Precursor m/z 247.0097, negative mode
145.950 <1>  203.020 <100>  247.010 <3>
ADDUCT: [M-H]-
NEUTRAL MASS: 248.0177
FORMULA: C9H12O4S2
FRAGMENTS: 203.020 C8H11O2S2-
RDBE: 4
SMILES: CC(C)(C)S(=O)(=O)c1ccc(C(=O)O)s1
INSTRUMENT: Orbitrap ID-X
COLLISION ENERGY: 20% (normalized)
